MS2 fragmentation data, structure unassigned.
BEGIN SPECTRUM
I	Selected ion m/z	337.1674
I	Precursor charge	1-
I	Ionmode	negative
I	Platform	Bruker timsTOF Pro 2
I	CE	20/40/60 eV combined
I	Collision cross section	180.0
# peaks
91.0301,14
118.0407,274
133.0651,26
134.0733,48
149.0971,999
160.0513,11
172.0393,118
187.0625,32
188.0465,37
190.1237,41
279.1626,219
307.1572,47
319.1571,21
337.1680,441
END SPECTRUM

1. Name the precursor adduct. [M-H]-
2. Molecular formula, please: C19H22N4O2
3. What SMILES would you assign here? Cc1ccc(C(C)C)cc1OCC(=O)NCc1nnc2ccccn12
